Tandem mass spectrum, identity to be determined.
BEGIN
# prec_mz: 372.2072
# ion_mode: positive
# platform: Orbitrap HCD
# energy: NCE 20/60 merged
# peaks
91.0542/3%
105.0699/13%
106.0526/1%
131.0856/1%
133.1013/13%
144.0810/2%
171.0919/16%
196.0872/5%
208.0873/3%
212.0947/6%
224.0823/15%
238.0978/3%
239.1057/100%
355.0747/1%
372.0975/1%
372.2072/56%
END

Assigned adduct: [M+H]+. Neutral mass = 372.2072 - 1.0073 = 371.1999 Da.
Note: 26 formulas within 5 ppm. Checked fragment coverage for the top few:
C16H27ClFN7 -0.3 ppm, 86%
C24H25N3O +0.4 ppm, 99%
C16H26F5N3O +0.9 ppm, 55%
C14H23F2N9O +1.5 ppm, 85%
C21H26FN3O2 -2.6 ppm, 99%
Tie-break: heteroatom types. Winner C24H25N3O (+0.4 ppm, RDBE 14); runner-up C21H26FN3O2 needs more element kinds.
Explained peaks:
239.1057 C14H13N3O+, loss of C10H13
224.0823 C13H10N3O+, loss of C11H16
196.0872 C12H10N3+, loss of C12H16O
133.1013 C10H13+, loss of C14H13N3O
105.0699 C8H9+, loss of C16H17N3O
Q: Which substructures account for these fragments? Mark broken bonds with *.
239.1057 *Nc1ccc2c(c1)ncn2-c1ccc(OC)cc1
224.0823 *Nc1ccc2c(c1)ncn2-c1ccc(O*)cc1
133.1013 *Cc1ccc(C(C)C)cc1
These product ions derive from COc1ccc(-n2cnc3cc(NCc4ccc(C(C)C)cc4)ccc32)cc1, molecular formula C24H25N3O.
Molecule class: Organoheterocyclic compounds > Benzimidazoles > Phenylbenzimidazoles
